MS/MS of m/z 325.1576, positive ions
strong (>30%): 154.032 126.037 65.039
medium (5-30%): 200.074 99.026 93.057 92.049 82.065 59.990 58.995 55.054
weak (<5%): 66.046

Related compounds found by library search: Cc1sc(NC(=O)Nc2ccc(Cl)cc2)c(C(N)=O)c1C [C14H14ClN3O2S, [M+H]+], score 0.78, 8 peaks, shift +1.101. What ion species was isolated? [M+H]+. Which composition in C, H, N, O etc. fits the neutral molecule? C16H24N2O3S. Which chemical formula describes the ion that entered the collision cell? C16H25N2O3S+. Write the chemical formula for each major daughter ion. 200.074 C9H14NO2S+, 154.032 C7H8NOS+, 126.037 C6H8NS+, 93.057 C6H7N+, 92.049 C6H6N+, 82.065 C5H8N+, 65.039 C5H5+, 55.054 C4H7+. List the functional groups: ester; urea; thiophene. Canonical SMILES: CCOC(=O)c1c(NC(=O)NC2CCCCC2)sc(C)c1C. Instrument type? Orbitrap ID-X, MSn scans merged into one pseudo-MS2. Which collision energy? merged NCE 15/20/40/60.
